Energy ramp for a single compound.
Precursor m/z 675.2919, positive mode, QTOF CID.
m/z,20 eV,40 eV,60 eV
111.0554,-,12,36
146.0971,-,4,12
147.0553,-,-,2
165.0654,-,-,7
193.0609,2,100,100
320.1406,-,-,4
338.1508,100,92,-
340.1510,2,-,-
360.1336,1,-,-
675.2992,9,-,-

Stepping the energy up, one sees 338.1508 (C19H20N3O3+) lose its lead to 193.0609 (C9H9N2O3+).
Adduct: [2M+H]+
Formula: C19H19N3O3
Smiles: O=C(Nc1cnccc1O)C1CC(=O)N(c2ccc3c(c2)CCC3)C1
